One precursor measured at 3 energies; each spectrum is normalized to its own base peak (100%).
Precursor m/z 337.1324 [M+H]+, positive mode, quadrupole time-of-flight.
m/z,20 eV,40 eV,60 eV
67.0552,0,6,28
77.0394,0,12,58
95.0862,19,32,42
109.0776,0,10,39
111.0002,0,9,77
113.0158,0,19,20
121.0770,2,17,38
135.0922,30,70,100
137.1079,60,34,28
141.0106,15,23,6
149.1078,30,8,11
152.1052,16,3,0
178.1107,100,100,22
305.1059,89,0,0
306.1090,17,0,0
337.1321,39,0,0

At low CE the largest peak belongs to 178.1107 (C10H14N2O+); by high CE, 135.0922 (C8H11N2+) is largest.
Determine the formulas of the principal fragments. 305.1059 C16H18ClN2O2+; 178.1107 C10H14N2O+; 149.1078 C9H13N2+; 141.0106 C7H6ClO+; 137.1079 C8H13N2+; 135.0922 C8H11N2+; 113.0158 C6H6Cl+; 111.0002 C6H4Cl+. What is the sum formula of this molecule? C17H21ClN2O3. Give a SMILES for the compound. COCCC1(c2noc(COc3ccccc3Cl)n2)CCCC1.
